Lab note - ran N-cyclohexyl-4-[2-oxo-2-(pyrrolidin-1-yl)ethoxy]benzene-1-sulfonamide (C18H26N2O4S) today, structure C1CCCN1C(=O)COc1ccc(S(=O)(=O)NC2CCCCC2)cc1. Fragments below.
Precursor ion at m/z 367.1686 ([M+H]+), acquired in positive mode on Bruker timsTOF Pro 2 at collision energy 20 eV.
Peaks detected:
**faint (≤ 5 %)** 112.076 [C6H10NO+]
**moderate (5–30 %)** 270.063,287.089,367.170 [C18H27N2O4S+]
**intense (> 30 %)** 268.065 [C12H14NO4S+],285.091 [C12H17N2O4S+]
